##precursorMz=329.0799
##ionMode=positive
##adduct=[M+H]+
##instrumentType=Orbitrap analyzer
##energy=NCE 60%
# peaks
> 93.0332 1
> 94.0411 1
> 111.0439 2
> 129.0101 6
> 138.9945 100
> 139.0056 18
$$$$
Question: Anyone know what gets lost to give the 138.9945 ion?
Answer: C9H10N4O
Question: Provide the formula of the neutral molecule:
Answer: C16H13ClN4O2
Question: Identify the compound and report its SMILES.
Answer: COc1ccc(-c2nc(N)n(C(=O)c3ccccc3Cl)n2)cc1
